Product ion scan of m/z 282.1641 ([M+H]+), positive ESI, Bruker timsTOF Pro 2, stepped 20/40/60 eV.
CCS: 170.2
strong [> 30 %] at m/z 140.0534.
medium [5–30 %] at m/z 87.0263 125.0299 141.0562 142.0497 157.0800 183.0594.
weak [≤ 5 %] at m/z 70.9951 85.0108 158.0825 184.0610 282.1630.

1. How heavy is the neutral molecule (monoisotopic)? 281.1562
2. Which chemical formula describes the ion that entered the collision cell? C14H24N3OS+
3. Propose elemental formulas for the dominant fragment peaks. 183.0594 C8H11N2OS+; 140.0534 C7H10NS+; 125.0299 C6H7NS+
4. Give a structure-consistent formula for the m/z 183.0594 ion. C8H11N2OS+
5. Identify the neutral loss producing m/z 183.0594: C6H13N
6. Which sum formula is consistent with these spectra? C14H23N3OS
7. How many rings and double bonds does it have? 5
8. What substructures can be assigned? urea, thiazole
9. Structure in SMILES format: CCc1cnc(C(C)NC(=O)NCC2(CC)CC2)s1
